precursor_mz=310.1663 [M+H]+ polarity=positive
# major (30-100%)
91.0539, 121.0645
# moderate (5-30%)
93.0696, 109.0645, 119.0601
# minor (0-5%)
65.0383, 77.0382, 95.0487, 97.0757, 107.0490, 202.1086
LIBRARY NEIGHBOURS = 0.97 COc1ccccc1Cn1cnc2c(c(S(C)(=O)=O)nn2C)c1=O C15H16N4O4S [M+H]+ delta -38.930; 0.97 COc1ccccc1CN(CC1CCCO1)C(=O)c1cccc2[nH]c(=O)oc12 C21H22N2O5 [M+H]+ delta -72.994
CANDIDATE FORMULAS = C17H19N5O (+0.2 ppm), C9H20F5N5O (+0.7 ppm), C13H24FNO6 (+0.8 ppm); 10 CHNOPSFCl formulas within 5 ppm
FORMULA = C17H19N5O
FRAGMENTS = 121.0645 C8H9O+, 109.0645 C7H9O+, 107.0490 C7H7O+, 93.0696 C7H9+, 91.0539 C7H7+
SMILES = COc1ccccc1CNc1cc(-n2nc(C)cc2C)ncn1
INSTRUMENT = Orbitrap ID-X
COLLISION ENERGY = NCE 60
